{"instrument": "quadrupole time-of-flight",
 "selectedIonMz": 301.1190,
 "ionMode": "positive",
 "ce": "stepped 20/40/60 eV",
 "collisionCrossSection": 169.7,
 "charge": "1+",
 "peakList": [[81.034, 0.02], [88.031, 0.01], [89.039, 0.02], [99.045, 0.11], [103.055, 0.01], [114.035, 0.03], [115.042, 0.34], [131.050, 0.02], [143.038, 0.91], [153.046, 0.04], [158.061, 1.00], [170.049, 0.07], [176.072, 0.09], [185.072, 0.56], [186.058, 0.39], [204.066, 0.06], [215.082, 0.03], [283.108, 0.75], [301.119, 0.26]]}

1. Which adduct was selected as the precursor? [M+H]+
2. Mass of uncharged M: 300.1110
3. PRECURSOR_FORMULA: C16H17N2O4+
4. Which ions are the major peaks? 283.108 C16H15N2O3+; 158.061 C10H8NO+; 143.038 C9H5NO+
5. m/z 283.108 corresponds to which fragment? C16H15N2O3+
6. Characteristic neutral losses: H2O (water) to 283.108
7. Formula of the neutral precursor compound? C16H16N2O4
8. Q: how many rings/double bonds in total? 10
9. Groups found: carboxylic acid; amide; methoxy; benzene ring; pyridine
10. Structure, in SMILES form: C(=O)(O)C1(CNC(=O)c2cc3ccccc3c(OC)n2)CC1
